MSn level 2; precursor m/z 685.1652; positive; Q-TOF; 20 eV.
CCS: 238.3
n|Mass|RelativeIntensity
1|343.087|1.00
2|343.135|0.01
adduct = [2M+H]+
formula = C16H14N4O3S
